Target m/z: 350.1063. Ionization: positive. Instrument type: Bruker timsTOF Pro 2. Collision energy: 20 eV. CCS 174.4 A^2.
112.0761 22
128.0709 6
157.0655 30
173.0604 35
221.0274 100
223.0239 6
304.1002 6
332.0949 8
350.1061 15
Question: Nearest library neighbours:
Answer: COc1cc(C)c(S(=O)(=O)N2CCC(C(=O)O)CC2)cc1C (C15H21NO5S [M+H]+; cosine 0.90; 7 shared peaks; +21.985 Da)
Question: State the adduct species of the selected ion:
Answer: [M+H]+
Question: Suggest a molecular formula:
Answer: C17H19NO5S
Question: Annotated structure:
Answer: COc1ccc(S(=O)(=O)N2CCC(C(=O)O)CC2)c2ccccc12
